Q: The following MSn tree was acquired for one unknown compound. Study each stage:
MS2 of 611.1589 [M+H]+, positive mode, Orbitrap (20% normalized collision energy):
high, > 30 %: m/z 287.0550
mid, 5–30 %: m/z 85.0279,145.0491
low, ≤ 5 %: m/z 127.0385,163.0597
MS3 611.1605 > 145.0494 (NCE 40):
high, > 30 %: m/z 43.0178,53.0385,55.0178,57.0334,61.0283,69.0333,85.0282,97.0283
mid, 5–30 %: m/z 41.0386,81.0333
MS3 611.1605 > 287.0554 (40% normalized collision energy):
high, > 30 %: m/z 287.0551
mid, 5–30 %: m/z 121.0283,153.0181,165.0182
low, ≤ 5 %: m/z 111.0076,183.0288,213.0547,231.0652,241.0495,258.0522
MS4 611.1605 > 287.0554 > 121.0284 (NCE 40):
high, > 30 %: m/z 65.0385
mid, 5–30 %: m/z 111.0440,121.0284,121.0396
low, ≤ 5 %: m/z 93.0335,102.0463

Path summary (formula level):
C27H31O16+ -(C21H22O12)-> C6H9O4+
C27H31O16+ -(C12H20O10)-> C15H11O6+
Q: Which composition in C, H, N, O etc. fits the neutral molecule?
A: C27H30O16
Q: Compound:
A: Kaempferol 3-O-gentiobioside
Q: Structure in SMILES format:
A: O=c1c(OC2OC(COC3OC(CO)C(O)C(O)C3O)C(O)C(O)C2O)c(-c2ccc(O)cc2)oc2cc(O)cc(O)c12
